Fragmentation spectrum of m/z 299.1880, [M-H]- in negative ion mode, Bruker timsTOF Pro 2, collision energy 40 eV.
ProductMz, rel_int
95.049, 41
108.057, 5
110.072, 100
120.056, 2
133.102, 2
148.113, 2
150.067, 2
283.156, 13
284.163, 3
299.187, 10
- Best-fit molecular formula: C17H24N4O
- Major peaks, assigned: 283.156 C16H19N4O-, 110.072 C5H8N3-, 108.057 C5H6N3-
- Groups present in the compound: amide; aniline nitrogen; benzene ring; pyrazole
- Structure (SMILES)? Cc1cc(NC(=O)CNc2ccc(C(C)(C)C)cc2)n(C)n1
- Name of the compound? 2-[(4-tert-butylphenyl)amino]-N-(1,3-dimethyl-1H-pyrazol-5-yl)acetamide
